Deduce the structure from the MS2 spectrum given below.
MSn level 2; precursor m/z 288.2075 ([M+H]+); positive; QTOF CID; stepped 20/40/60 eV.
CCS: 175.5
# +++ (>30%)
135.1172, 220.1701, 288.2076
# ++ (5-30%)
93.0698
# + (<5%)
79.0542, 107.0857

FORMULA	C17H25N3O
SMILES	O=C(NCCCn1ccnc1)C12CC3CC(CC(C3)C1)C2
NAME	N-[3-(1H-imidazol-1-yl)propyl]adamantane-1-carboxamide
